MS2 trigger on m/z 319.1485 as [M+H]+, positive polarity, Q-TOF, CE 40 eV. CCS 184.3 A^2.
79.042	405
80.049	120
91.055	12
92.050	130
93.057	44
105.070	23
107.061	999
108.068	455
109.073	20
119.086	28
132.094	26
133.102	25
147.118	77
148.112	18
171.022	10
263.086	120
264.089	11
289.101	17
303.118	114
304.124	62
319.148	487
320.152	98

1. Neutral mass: 318.1402
2. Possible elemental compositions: C11H21F3N2O5 (+3.0 ppm), C17H22N2O2S (+3.2 ppm), C10H22F3N4O2P (-6.4 ppm), C12H20F2N6S (-8.2 ppm), C13H26Cl2F2N2 (-9.1 ppm); 47 CHNOPSFCl formulas within 10 ppm
3. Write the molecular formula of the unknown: C17H22N2O2S
4. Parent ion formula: C17H23N2O2S+
5. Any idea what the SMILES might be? Cc1ccc(C(C)(C)C)cc1S(=O)(=O)NCc1cccnc1
6. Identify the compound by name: 5-tert-butyl-2-methyl-N-[(pyridin-3-yl)methyl]benzene-1-sulfonamide
